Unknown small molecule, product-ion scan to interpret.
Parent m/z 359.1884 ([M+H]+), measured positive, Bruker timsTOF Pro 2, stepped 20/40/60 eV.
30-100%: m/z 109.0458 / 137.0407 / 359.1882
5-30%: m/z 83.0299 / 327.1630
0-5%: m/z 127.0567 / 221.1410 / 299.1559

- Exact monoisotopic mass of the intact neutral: 358.1805
- What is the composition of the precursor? C19H24FN4O2+
- What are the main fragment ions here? 327.1630 C18H20FN4O+, 137.0407 C8H6FO+, 109.0458 C7H6F+
- What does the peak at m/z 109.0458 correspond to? C7H6F+
- What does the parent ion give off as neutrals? CH4O (methanol) to 327.1630
- Structurally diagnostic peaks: 109.0458 = fluorobenzyl
- Which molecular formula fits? C19H23FN4O2
- Equivalents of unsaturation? 10
- Functional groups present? amide, methoxy, benzene ring, pyrrolidine, aryl fluoride
- Enter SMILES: COCc1n[nH]c(C2CN(C(=O)c3ccc(F)c(C)c3)CC2C2CC2)n1
